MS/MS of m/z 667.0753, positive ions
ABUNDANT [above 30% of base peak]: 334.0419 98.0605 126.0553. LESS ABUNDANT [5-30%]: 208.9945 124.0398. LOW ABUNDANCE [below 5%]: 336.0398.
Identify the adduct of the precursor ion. [2M+H]+. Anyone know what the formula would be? C15H12ClN3O2S. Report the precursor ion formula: C30H25Cl2N6O4S2+. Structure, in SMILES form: CN1CC(c2nc(-c3sc4ccccc4c3Cl)no2)CC1=O. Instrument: Bruker timsTOF Pro 2. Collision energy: 40 eV. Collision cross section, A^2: 233.2.
